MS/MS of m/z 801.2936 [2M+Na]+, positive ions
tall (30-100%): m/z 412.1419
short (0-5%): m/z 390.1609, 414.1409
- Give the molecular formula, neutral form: C18H23N5O3S
- Instrument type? Bruker timsTOF Pro 2
- CE: 40 eV
- CCS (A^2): 275.1
